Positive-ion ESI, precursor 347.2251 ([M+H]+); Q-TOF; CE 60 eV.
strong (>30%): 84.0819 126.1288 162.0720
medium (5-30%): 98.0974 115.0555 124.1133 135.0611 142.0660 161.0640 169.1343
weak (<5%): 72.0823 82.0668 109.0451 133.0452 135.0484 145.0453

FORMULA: C19H27FN4O
RDBE: 8
SMILES: CCCN1CCC(NC(=O)NCCc2c[nH]c3ccc(F)cc23)CC1
